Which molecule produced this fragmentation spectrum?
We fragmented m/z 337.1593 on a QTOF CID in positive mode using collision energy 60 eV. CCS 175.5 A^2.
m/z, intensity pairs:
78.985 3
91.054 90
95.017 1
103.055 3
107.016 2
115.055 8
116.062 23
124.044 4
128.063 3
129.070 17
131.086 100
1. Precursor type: [M+H]+
2. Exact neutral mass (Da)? 336.1508
3. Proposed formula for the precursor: C17H25N2O3S+
4. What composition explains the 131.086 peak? C10H11+
5. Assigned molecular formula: C17H24N2O3S
6. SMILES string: CS(=O)(=O)CCNC(=O)N(C1CC1)C1CCCc2ccccc21
